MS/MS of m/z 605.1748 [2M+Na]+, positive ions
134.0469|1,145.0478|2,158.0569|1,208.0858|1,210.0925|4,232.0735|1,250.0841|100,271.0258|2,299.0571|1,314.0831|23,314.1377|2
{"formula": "C15H17NO3S", "smiles": "CS(=O)C1(CNC(=O)c2cc3ccccc3o2)CCC1", "instrument": "Bruker timsTOF Pro 2", "collision_energy": "60 eV", "ccs": "246.7"}
